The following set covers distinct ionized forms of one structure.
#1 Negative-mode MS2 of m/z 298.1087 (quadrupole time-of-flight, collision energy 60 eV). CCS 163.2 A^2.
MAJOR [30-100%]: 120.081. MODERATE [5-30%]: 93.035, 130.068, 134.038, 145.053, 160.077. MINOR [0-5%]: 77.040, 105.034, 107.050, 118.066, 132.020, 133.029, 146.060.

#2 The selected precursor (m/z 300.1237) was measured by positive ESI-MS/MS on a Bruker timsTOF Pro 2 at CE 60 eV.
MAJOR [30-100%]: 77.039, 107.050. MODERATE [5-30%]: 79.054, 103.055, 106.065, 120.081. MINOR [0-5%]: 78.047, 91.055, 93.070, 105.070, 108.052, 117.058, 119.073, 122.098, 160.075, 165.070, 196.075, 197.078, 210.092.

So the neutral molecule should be 299.1160 from 298.1087 as [M-H]-; 299.1164 from 300.1237 as [M+H]+.
{"formula": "C17H17NO4", "fragments": "from the [M-H]- precursor, 160.077 C10H10NO-, 134.038 C8H6O2-, 130.068 C9H8N-, 120.081 C8H10N-, 93.035 C6H5O-", "smiles": "Cc1cc(C)c(NC(=O)Cc2ccc(O)cc2)cc1C(=O)O", "name": "5-[2-(4-hydroxyphenyl)acetamido]-2,4-dimethylbenzoic acid"}
